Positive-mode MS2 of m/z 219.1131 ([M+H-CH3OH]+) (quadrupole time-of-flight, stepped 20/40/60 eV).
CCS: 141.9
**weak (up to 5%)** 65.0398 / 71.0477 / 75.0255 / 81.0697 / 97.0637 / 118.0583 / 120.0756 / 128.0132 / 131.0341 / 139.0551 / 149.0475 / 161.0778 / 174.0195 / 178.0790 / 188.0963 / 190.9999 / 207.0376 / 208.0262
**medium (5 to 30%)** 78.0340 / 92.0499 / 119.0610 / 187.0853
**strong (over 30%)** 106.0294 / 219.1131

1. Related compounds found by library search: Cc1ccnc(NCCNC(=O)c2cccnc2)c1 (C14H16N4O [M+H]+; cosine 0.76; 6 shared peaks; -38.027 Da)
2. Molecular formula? C13H18N2O3
3. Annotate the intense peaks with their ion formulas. 106.0294 C6H4NO+; 92.0499 C6H6N+; 78.0340 C5H4N+
4. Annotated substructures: amide; methoxy; pyridine; pyrrolidine
5. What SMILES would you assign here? COCC1CC(OC)CN1C(=O)c1ccncc1
